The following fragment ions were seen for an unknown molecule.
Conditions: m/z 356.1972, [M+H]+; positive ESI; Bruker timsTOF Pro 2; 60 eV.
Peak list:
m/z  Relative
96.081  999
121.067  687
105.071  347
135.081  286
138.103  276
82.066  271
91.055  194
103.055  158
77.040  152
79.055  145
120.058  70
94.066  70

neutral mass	355.1896
precursor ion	C20H26N3O3+
fragments	138.103 C7H12N3+; 135.081 C9H11O+; 121.067 C8H9O+; 105.071 C8H9+; 103.055 C8H7+; 96.081 C6H10N+; 91.055 C7H7+; 82.066 C5H8N+
diagnostic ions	91.055 = benzyl/tropylium, 77.040 = phenyl
formula	C20H25N3O3
rdbe	10
groups	amide, methoxy, benzene ring, pyrrolidine
smiles	CCc1nnc(C23CCC2CCN3C(=O)CCc2cccc(OC)c2)o1
